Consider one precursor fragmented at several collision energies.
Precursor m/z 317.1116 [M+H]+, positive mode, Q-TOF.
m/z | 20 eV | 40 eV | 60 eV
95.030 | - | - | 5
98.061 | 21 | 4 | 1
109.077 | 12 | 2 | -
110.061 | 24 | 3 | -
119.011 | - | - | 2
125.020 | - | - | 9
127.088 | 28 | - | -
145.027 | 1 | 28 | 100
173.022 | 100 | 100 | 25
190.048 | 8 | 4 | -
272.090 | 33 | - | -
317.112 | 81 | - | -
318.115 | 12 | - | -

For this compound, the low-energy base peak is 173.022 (C8H4F3O+) and the high-energy base peak is 145.027 (C7H4F3+).
1. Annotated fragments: 272.090 C13H13F3NO2+, 173.022 C8H4F3O+, 145.027 C7H4F3+, 127.088 C6H11N2O+, 98.061 C5H8NO+
2. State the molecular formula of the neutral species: C14H15F3N2O3
3. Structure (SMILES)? FC(F)c1cc(C(=O)N2CCC(O)(C(N)=O)CC2)ccc1F
